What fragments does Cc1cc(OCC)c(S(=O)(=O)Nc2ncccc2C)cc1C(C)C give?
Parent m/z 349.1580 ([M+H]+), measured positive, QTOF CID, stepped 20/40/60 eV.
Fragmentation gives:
mass_to_charge: [349.159, 197.064, 105.071, 182.041, 135.081, 241.095, 133.066, 91.055]
ab: [1.000, 0.816, 0.168, 0.140, 0.135, 0.125, 0.101, 0.094]
CCS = 184.0
